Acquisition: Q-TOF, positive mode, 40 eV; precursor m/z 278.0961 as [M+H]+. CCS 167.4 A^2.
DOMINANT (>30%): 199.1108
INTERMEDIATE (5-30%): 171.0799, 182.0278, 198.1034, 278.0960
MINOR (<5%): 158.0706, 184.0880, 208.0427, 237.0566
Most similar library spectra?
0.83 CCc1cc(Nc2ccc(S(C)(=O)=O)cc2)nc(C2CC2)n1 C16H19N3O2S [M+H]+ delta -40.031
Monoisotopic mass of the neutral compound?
277.0885
Molecular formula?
C13H15N3O2S
Putative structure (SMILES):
c1c(-c2nnc3n2CCCC3)cccc1S(C)(=O)=O
What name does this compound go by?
3-(3-methanesulfonylphenyl)-5H,6H,7H,8H-[1,2,4]triazolo[4,3-a]pyridine
